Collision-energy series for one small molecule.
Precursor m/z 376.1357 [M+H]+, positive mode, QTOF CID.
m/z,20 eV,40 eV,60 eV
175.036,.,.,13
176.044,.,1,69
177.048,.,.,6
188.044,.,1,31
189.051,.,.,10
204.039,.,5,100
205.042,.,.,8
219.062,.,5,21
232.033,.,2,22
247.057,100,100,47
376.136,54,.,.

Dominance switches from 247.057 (C14H9F2O2+) to 204.039 (C12H6F2O+) across the collision energy range.
1. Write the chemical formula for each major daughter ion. 247.057 C14H9F2O2+; 232.033 C13H6F2O2+; 219.062 C13H9F2O+; 204.039 C12H6F2O+; 188.044 C12H6F2+; 176.044 C11H6F2+; 175.036 C11H5F2+
2. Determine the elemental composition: C20H19F2NO4
3. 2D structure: COc1ccc(-c2ccc(C(=O)N3CCC(C(=O)O)CC3)c(F)c2)c(F)c1
